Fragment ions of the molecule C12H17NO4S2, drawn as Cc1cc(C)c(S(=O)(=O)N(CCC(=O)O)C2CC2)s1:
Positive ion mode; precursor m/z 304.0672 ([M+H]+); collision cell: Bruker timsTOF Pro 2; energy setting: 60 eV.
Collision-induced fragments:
65.0397 | 15
67.0552 | 48
69.0581 | 9
70.0659 | 15
70.9960 | 26
77.0393 | 77
78.0471 | 57
82.9951 | 18
84.0812 | 31
85.0118 | 10
97.0112 | 52
98.0198 | 21
99.0274 | 100
111.0267 | 49
127.0222 | 43
